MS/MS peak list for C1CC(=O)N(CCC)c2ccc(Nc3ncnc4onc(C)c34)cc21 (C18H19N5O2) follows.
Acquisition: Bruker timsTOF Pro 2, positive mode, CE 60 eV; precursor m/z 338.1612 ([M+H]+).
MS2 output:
+++, above 30% of base peak: [161.0717 [C9H9N2O+]; 130.0663 [C9H8N+]; 131.0740 [C9H9N+]; 133.0770 [C8H9N2+]; 196.0876; 211.0750; 182.0725; 146.0617 [C9H8NO+]; 118.0660 [C8H8N+]; 173.0727 [C10H9N2O+]; 183.0811]
++, 5-30%: [184.0856; 155.0614 [C10H7N2+]; 162.0804; 185.0725 [C11H9N2O+]; 159.0698 [C10H9NO+]]
Ion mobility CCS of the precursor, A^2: 189.2
